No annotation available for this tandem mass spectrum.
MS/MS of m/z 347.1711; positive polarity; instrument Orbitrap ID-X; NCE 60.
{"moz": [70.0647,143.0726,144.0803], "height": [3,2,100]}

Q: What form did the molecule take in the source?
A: [M+H]+
Q: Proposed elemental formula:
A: C17H22N4O4
Q: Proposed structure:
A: Cc1cccc2c1ccn2CC(=O)NC(CCCNC(N)=O)C(=O)O
